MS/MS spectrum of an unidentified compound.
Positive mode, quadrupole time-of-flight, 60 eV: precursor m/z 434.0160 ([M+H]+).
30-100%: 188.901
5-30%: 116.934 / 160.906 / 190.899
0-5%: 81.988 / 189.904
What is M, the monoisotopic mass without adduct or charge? 433.0071. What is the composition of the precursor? C16H16BrF3N3OS+. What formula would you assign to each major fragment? 188.901 C5H2BrOS+; 160.906 C4H2BrS+; 81.988 C4H2S+. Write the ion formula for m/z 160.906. C4H2BrS+. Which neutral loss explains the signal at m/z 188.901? C11H14F3N3. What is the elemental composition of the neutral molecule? C16H15BrF3N3OS. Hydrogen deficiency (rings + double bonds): 9. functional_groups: amide, aniline nitrogen, pyridine, thiophene, trifluoromethyl, aryl bromide. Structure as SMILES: O=C(c1ccc(Br)s1)N1CCCN(c2ccc(C(F)(F)F)cn2)CC1. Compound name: 1-(5-bromothiophene-2-carbonyl)-4-[5-(trifluoromethyl)pyridin-2-yl]-1,4-diazepane.
